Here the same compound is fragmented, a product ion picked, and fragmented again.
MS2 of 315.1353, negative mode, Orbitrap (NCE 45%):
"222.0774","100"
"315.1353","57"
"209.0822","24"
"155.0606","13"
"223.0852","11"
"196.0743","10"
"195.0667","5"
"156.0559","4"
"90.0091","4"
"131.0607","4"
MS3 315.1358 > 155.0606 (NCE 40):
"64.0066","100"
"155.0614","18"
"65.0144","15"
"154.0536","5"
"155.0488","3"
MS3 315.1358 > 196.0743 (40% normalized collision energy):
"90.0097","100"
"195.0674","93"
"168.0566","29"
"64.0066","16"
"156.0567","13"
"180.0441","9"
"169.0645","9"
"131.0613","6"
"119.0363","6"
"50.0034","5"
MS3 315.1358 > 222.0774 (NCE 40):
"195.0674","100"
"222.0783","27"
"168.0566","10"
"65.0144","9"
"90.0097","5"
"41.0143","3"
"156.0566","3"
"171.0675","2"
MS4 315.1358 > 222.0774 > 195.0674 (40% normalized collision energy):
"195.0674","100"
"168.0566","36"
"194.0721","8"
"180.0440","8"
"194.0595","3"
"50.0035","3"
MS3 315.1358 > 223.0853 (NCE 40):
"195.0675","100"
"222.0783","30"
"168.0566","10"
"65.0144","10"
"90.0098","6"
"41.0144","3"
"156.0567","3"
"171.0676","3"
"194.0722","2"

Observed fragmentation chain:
C18H15N6- -(C7H7N2)-> C11H8N4-
C18H15N6- -(C6H7N)-> C12H8N5- -(CHN)-> C11H7N4-
C18H15N6- -(C6H6N)-> C12H9N5-
Question: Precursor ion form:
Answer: [M-H]-
Question: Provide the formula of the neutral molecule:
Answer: C18H16N6
Question: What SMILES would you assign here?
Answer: c12cnn(-c3cccc(C)c3)c1ncnc2NCc1cccnc1
